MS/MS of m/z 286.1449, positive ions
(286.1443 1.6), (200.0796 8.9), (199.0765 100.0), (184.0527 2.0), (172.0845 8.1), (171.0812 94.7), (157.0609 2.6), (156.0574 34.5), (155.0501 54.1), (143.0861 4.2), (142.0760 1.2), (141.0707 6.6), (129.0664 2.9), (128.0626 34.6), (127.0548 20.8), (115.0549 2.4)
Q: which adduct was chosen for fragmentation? [M+H]+
Formula: C17H19NO3
Precursor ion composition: C17H20NO3+
Fragment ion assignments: 199.0765 C13H11O2+, 171.0812 C12H11O+, 155.0501 C11H7O+
What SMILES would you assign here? COC(=O)C(NC1CCOC1)c1ccc2ccccc2c1
MS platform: Bruker timsTOF Pro 2
Which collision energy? 20/40/60 eV combined
CCS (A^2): 169.7
